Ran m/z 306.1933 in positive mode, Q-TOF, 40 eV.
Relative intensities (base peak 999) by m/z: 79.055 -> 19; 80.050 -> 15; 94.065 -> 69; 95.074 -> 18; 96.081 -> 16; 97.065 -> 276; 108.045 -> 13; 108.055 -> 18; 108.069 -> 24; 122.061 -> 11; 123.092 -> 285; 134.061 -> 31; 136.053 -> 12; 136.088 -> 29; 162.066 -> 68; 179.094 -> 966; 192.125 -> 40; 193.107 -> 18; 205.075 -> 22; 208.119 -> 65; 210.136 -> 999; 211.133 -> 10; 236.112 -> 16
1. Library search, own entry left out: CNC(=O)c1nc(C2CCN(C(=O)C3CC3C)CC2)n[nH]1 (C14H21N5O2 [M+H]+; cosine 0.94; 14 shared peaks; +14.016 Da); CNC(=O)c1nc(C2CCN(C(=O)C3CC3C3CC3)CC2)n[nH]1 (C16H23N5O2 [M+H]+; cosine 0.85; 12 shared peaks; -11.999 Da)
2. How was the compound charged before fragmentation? [M+H]+
3. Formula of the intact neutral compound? C15H23N5O2
4. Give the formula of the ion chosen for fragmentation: C15H24N5O2+
5. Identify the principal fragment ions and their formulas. 210.136 C9H16N5O+; 179.094 C8H11N4O+; 162.066 C8H8N3O+; 97.065 C6H9O+; 94.065 C6H8N+
6. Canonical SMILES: CNC(=O)c1nc(C2CCN(C(=O)C3CC3(C)C)CC2)n[nH]1
